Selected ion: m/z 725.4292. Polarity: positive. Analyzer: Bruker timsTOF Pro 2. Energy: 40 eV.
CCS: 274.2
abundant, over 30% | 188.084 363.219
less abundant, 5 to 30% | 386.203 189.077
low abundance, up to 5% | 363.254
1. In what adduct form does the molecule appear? [2M+H]+
2. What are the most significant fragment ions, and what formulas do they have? 363.219 C22H27N4O+, 189.077 C9H9N4O+, 188.084 C10H10N3O+
3. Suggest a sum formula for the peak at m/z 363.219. C22H27N4O+
4. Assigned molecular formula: C22H26N4O
5. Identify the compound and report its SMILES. Cc1ccc(C2CC(C)N(C(=O)c3c(C)nn4c(C)cc(C)nc34)C2)cc1
